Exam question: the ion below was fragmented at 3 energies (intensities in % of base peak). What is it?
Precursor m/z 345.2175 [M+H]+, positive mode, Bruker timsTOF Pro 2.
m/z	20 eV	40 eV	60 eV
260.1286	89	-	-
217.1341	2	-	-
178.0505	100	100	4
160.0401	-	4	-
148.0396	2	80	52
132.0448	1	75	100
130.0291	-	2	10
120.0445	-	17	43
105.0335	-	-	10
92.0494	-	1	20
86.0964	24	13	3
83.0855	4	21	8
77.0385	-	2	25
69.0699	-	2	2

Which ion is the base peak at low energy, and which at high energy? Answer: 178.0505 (C9H8NO3+) and 132.0448 (C8H6NO+), respectively.
1. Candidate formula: C20H28N2O3
2. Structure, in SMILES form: O=C(COC1CCCCC1)Nc1ccccc1C(=O)NC1CCCC1
